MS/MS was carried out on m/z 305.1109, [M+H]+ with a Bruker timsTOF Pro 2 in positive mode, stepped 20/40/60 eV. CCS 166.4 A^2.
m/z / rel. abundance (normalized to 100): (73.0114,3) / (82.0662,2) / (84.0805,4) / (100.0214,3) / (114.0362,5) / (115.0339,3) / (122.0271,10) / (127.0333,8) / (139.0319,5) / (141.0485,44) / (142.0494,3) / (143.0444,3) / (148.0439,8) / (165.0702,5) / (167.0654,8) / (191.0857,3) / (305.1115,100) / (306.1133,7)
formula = C11H20N4O2S2
smiles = Cc1csc(N2CCN(CCCS(N)(=O)=O)CC2)n1
